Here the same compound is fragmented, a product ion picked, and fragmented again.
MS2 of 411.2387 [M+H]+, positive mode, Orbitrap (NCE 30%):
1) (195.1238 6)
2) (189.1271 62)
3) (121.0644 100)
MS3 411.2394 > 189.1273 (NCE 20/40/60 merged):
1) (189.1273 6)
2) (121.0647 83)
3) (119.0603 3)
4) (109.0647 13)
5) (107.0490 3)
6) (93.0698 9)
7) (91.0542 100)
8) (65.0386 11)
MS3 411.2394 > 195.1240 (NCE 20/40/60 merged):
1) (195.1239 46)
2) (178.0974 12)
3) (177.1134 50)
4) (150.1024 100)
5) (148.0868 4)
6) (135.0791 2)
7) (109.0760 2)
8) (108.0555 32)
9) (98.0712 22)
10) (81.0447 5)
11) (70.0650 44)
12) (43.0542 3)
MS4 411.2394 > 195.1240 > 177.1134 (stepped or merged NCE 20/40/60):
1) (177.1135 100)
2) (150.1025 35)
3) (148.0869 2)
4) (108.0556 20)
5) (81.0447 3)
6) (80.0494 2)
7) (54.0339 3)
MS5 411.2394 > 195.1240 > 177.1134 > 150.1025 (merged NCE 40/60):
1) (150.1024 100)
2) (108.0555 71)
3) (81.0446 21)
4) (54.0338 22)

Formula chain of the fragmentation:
C23H31N4O3+ -(C10H14N4O2)-> C13H17O+
C23H31N4O3+ -(C14H16O2)-> C9H15N4O+ -(H2O)-> C9H13N4+ -(CHN)-> C8H12N3+
1. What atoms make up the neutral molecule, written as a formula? C23H30N4O3
2. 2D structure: COc1ccccc1C1(C(=O)NC2CCCN(c3ccn(C)n3)C2=O)CCCCC1
